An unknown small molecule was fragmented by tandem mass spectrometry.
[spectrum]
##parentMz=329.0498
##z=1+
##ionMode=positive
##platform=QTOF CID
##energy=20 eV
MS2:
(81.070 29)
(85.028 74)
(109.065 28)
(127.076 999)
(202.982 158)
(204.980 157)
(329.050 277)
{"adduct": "[M+H]+", "neutral_mass": "328.0423", "precursor_ion": "C13H18BrN2O3+", "fragments": "202.982 C6H8BrN2O+, 127.076 C7H11O2+, 85.028 C4H5O2+", "formula": "C13H17BrN2O3", "rdbe": "6", "groups": "amide, methoxy, pyridine, aryl bromide", "smiles": "COc1cc(NC(=O)CCC2CCCO2)ncc1Br"}
